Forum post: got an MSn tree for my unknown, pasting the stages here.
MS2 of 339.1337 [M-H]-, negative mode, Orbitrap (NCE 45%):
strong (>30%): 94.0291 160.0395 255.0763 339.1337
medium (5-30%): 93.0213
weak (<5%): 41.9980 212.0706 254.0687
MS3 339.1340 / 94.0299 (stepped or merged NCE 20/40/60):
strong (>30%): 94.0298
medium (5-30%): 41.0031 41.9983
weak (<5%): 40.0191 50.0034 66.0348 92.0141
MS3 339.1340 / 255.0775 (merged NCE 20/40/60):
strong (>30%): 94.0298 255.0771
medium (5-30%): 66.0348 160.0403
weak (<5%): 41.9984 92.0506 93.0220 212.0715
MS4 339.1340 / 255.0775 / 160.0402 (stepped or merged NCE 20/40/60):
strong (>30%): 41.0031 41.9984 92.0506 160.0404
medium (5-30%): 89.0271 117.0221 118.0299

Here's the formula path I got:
C19H19N2O4-, minus C14H15NO3 gives C5H4NO-
C19H19N2O4-, minus C5H8O gives C14H11N2O3-, minus C5H5NO gives C9H6NO2-
{"formula": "C19H20N2O4", "smiles": "n1ccc(C(=O)Nc2ccc(C(C)=O)cc2)cc1OC1CCOCC1"}
